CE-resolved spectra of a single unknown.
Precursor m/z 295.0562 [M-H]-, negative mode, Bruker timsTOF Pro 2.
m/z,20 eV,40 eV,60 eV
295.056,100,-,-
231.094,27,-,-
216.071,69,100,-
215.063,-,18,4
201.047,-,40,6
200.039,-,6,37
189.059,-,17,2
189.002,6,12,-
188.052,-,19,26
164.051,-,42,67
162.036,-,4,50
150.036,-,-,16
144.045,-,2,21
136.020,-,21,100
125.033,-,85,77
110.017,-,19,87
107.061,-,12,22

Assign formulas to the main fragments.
189.002 C7H6FO3S-; 110.017 C6H3FO-; 107.061 C6H7N2-
Candidate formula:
C13H13FN2O3S
Putative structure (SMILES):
COc1cc(S(=O)(=O)Nc2ncccc2C)ccc1F
